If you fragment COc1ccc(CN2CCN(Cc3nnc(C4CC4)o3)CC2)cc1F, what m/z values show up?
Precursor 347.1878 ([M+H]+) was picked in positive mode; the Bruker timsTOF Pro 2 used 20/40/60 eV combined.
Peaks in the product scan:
77.0402	3
99.0928	9	C5H11N2+
105.0346	4
139.0562	100	C8H8FO+
237.1407	32	C13H18FN2O+
347.1881	17	C18H24FN4O2+
CCS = 182.6
